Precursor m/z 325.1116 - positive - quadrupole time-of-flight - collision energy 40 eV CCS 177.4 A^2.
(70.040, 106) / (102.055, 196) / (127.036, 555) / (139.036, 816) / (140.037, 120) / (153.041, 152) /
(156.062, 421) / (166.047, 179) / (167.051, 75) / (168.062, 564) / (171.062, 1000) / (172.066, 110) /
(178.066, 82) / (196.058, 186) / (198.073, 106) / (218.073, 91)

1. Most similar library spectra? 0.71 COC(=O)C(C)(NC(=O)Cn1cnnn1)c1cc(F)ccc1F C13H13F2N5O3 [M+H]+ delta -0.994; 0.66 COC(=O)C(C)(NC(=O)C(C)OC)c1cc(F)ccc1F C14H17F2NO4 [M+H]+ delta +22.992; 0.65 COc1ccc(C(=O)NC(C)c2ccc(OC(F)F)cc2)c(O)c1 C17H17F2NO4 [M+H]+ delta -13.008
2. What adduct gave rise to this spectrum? [M+H]+
3. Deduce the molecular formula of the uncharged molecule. C14H14F2N4O3
4. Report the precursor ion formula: C14H15F2N4O3+
5. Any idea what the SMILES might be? COC(=O)C(C)(NC(=O)Cn1cncn1)c1cc(F)ccc1F
